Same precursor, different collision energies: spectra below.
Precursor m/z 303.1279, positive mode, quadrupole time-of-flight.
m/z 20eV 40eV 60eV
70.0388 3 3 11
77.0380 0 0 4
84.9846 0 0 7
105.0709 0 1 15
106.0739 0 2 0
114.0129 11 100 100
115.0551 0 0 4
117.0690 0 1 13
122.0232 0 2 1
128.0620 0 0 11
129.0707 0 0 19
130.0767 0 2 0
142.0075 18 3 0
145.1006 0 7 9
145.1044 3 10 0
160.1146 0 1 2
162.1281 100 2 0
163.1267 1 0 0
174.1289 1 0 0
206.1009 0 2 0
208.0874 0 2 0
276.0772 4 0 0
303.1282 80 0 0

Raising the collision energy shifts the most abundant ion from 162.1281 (C11H16N+) to 114.0129 (C3H4N3S+).
- Adduct: [M+H]+
- What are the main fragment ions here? 162.1281 C11H16N+, 142.0075 C4H4N3OS+, 129.0707 C10H9+, 128.0620 C10H8+, 117.0690 C9H9+, 114.0129 C3H4N3S+, 105.0709 C8H9+, 70.0388 C2H4N3+
- Which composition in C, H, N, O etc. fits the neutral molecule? C15H18N4OS
- Elucidated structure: Cc1ccccc1C1CCN(C(=O)CSc2nnc[nH]2)C1
